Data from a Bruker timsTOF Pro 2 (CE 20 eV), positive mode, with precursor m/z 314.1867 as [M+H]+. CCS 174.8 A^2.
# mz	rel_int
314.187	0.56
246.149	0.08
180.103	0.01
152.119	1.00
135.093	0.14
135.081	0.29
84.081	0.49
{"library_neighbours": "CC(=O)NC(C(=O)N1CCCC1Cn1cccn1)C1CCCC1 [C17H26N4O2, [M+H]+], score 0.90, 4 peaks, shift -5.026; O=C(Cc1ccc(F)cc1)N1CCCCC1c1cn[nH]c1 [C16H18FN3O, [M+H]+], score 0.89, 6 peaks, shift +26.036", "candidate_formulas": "C18H23N3O2 (+1.3 ppm), C12H29Cl2N5 (-1.8 ppm), C8H24FN9OS (-4.6 ppm), C13H23F4N3O (+5.4 ppm); 26 CHNOPSFCl formulas within 10 ppm", "formula": "C18H23N3O2", "precursor_ion": "C18H24N3O2+", "fragments": "246.149 C15H20NO2+, 152.119 C8H14N3+, 135.093 C8H11N2+, 135.081 C9H11O+, 84.081 C5H10N+", "smiles": "COc1ccc(C)cc1CC(=O)N1CCCCC1c1cn[nH]c1"}
